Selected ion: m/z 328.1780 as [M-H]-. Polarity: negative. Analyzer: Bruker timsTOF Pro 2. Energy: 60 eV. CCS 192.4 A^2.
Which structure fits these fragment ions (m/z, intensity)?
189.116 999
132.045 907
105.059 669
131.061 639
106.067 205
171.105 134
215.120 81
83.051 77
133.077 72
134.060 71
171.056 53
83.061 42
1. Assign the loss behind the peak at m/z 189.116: C7H9NO2
2. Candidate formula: C17H23N5O2
3. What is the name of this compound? 3-methyl-N-[(1-methyl-1H-1,2,3-triazol-5-yl)methyl]-4-(3-methylbutanamido)benzamide
4. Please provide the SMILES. Cc1cc(C(=O)NCc2cnnn2C)ccc1NC(=O)CC(C)C
